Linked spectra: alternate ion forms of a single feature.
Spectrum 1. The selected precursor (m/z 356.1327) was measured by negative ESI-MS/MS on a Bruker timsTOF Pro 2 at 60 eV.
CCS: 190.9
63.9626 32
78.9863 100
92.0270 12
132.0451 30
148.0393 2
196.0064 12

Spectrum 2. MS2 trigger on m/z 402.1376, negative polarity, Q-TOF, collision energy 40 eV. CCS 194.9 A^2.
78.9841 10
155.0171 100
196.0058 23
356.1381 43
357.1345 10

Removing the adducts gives 357.1400 from 356.1327 as [M-H]-; 357.1394 from 402.1376 as [M+HCOO]-.
1. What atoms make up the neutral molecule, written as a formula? C20H23NO3S
2. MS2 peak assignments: from the [M+HCOO]- precursor, 196.0058 C8H6NO3S-, 155.0171 C7H7O2S-, 78.9841 CH3O2S-
3. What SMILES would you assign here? C(NC(=O)c1cccc(S(C)(=O)=O)c1)C1(c2ccccc2)CCCC1
4. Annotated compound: 3-methanesulfonyl-N-[(1-phenylcyclopentyl)methyl]benzamide
